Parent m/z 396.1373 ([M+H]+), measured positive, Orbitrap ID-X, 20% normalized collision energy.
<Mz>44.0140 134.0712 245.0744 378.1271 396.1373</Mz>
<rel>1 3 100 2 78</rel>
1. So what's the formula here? C21H21N3O3S
2. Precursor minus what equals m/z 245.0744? C8H9NO2
3. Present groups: amide, thioether, benzene ring, imidazole
4. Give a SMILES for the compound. Cc1cccc(-n2ccnc2SCC(=O)Nc2ccc3c(c2)OCCO3)c1C
